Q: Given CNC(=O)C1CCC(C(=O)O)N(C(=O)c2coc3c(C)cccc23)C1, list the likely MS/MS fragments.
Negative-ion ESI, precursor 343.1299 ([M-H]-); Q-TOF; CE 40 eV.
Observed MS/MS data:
{112.076, 11.1} {131.050, 100.0} {147.045, 10.5} {214.087, 6.4} {214.124, 17.4} {240.103, 7.9} {242.120, 42.8} {315.136, 5.6}
Collision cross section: 183.9
